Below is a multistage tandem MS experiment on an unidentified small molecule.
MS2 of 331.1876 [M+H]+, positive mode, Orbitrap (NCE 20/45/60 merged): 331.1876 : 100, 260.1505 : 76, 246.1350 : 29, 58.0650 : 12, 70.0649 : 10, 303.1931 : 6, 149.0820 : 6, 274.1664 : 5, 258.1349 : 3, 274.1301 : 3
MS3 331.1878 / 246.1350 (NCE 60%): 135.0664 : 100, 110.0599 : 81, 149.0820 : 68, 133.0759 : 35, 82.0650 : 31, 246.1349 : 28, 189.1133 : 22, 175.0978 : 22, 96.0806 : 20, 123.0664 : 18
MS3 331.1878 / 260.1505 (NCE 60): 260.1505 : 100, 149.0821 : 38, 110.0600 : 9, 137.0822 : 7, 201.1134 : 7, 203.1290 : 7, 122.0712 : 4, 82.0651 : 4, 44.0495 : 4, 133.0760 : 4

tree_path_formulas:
C16H23N6O2+, minus C4H7NO gives C12H16N5O+
C16H23N6O2+, minus C3H5NO gives C13H18N5O+
- What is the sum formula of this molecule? C16H22N6O2
- Annotation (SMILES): CN1CCN(c2cc(N3CCC4(CNC(=O)C4)C3)ncn2)CC1=O
